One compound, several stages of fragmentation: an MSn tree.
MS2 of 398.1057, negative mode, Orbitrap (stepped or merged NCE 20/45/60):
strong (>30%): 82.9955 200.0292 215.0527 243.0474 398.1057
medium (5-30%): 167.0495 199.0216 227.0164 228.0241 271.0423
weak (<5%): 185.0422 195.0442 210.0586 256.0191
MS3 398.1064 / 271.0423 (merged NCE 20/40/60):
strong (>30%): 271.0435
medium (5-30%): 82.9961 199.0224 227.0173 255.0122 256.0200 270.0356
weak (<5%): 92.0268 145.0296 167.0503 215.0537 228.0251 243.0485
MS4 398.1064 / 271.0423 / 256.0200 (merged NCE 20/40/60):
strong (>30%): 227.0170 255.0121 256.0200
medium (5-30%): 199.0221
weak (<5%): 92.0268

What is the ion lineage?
C21H20NO5S-, minus C6H9NO2 gives C15H11O3S-, minus CH3 gives C14H8O3S-
Question: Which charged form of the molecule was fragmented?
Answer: [M-H]-
Question: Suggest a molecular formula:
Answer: C21H21NO5S
Question: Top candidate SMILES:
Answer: C(=O)(C1=C(O)C(=O)N(CC2CCCO2)C1c1cccc(OC)c1)c1cccs1
